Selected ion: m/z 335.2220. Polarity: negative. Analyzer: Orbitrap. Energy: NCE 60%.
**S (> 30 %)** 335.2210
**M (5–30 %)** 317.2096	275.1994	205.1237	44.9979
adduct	[M-H]-
neutral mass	336.2301
formula	C20H32O4
fragments	317.2096 C20H29O3-; 275.1994 C18H27O2-; 44.9979 CHO2-
class	Prenol lipids / Diterpenoids
name	Dihydroagathic acid
smiles	C=C1CCC2C(C)(C(=O)O)CCCC2(C)C1CCC(C)CC(=O)O
reported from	Pinus sylvestris, Pinus merkusii, among others
